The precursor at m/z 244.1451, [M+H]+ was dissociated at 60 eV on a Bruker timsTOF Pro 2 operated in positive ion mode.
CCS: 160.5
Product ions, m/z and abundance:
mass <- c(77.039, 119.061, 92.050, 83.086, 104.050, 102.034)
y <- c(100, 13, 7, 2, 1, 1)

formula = C14H17N3O
smiles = c1ccc(-c2noc(NC3CCCCC3)n2)cc1
